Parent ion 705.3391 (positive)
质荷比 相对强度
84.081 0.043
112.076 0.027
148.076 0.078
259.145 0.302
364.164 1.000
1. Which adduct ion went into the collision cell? [2M+Na]+
2. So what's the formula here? C19H23N3O3
3. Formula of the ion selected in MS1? C38H46N6NaO6+
4. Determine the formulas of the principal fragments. 364.164 C19H23N3NaO3+; 259.145 C15H19N2O2+; 148.076 C9H10NO+
5. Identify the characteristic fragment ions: 84.081 = tetrahydropyridinium (piperidine type)
6. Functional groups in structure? amide, aniline nitrogen, benzene ring, piperidine
7. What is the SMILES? Cc1cc(CN2CC(C(=O)N3CCCCC3)Oc3ccccc32)no1
8. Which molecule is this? 4-[(5-methyl-1,2-oxazol-3-yl)methyl]-2-(piperidine-1-carbonyl)-3,4-dihydro-2H-1,4-benzoxazine
9. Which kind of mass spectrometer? Bruker timsTOF Pro 2
10. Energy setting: 20/40/60 eV combined
11. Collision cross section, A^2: 250.6
